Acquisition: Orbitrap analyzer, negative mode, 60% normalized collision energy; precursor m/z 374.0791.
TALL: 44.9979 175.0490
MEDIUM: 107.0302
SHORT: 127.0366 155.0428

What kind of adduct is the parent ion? [M+HCOO]-. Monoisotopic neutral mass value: 329.0810. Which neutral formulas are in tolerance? C14H14F3N3OS (-0.2 ppm), C13H17Cl2N5O (-0.4 ppm), C8H14ClF2N7O3 (-1.7 ppm); 37 CHNOPSFCl formulas within 5 ppm. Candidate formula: C14H14F3N3OS. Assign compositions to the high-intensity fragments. 175.0490 C7H6F3N2-. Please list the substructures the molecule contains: amide, thiophene, pyrazole, trifluoromethyl. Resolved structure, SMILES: O=C(NCCn1nc(C(F)(F)F)cc1C1CC1)c1ccsc1.
